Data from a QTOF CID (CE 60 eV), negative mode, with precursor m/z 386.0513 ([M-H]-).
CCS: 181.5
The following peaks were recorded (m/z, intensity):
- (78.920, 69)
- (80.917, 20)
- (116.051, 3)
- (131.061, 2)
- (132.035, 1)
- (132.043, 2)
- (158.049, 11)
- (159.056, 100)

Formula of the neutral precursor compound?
C18H18BrN3O2
Known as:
3-(2-bromophenyl)-N-[1-(2-oxo-2,3-dihydro-1H-1,3-benzodiazol-5-yl)ethyl]propanamide
Write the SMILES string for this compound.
CC(NC(=O)CCc1ccccc1Br)c1ccc2[nH]c(=O)[nH]c2c1
